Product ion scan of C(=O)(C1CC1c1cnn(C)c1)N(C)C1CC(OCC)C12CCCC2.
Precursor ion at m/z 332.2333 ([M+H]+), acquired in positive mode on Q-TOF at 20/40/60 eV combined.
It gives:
77.039 0.08; 79.054 0.23; 80.051 0.14; 81.070 0.06; 93.052 0.07; 94.066 0.17; 105.046 0.06; 107.086 0.09; 108.045 0.07; 121.077 0.42; 134.048 0.06; 138.129 0.25; 149.072 1.00; 184.170 0.27; 286.192 0.06; 332.234 0.35
